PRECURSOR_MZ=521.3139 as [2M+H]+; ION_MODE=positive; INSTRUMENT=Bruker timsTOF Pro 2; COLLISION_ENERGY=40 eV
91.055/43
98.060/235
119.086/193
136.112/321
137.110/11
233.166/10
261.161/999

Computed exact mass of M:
260.1525
Which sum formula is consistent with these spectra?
C15H20N2O2
Fragment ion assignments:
261.161 C15H21N2O2+, 136.112 C9H14N+, 119.086 C9H11+, 98.060 C5H8NO+, 91.055 C7H7+
Structure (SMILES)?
CC(CNC(=O)C1CCCC(=O)N1)c1ccccc1
